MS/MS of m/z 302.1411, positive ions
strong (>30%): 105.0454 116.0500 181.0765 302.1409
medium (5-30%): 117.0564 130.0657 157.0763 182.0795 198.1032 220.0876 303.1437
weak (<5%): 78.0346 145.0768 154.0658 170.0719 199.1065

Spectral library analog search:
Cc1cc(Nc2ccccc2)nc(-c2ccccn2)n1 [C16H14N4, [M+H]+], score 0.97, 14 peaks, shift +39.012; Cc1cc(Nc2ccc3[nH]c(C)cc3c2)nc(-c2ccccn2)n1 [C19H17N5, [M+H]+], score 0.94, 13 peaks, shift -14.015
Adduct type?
[M+H]+
Formula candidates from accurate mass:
C11H21F2NO6 (+0.4 ppm), C18H15N5 (+3.6 ppm), C14H20FNO5 (+4.2 ppm), C9H21ClFN5O3 (+7.1 ppm); 28 CHNOPSFCl formulas within 10 ppm
Identify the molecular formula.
C18H15N5
Assigned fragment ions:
116.0500 C8H6N+
Calculate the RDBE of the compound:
14
Please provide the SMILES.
Cc1cc(Nc2ccc3[nH]ccc3c2)nc(-c2ccccn2)n1
Instrument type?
Bruker timsTOF Pro 2
CE:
40 eV
CCS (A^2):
176.0
